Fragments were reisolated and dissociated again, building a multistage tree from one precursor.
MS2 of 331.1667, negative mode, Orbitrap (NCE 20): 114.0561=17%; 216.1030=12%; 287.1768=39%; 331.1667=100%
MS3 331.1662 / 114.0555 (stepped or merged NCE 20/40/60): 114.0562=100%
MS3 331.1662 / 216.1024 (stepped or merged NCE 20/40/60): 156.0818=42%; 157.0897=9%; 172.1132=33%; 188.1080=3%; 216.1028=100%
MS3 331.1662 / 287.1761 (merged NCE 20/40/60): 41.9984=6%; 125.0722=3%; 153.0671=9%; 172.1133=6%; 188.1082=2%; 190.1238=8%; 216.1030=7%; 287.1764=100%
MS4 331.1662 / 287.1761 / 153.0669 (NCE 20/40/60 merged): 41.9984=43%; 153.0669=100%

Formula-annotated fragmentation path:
C18H23N2O4-, minus C13H15NO2 gives C5H8NO2-
C18H23N2O4-, minus C5H9NO2 gives C13H14NO2-
C18H23N2O4-, minus CO2 gives C17H23N2O2-, minus C10H14 gives C7H9N2O2-
Adduct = [M-H]-
Formula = C18H24N2O4
Smiles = CC(C)(C)c1ccc(C(=O)NCC(=O)NC(C(=O)O)C2CC2)cc1
